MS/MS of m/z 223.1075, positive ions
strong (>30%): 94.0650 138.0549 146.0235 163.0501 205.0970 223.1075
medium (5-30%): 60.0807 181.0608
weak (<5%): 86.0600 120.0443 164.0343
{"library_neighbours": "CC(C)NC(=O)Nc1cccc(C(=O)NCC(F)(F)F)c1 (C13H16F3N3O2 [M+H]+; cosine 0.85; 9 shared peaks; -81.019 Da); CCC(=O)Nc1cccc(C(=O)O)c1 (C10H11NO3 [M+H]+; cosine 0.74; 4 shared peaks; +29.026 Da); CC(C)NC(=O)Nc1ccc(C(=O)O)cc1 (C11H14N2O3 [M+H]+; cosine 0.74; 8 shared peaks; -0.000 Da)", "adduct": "[M+H]+", "candidate_formulas": "C9H16F2N2S (0.0 ppm), C11H14N2O3 (-1.0 ppm), C6H15ClN6O (+2.9 ppm)", "formula": "C11H14N2O3", "fragments": "205.0970 C11H13N2O2+; 163.0501 C8H7N2O2+; 146.0235 C8H4NO2+; 138.0549 C7H8NO2+; 94.0650 C6H8N+", "smiles": "CC(C)NC(=O)Nc1cccc(C(=O)O)c1", "instrument": "Orbitrap ID-X", "collision_energy": "20% (normalized)"}
